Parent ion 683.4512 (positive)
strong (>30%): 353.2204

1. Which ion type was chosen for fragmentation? [2M+Na]+
2. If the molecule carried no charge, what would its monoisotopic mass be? 330.2307
3. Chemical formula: C20H30N2O2
4. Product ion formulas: 353.2204 C20H30N2NaO2+
5. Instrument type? Bruker timsTOF Pro 2
6. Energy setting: 40 eV
7. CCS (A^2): 267.9
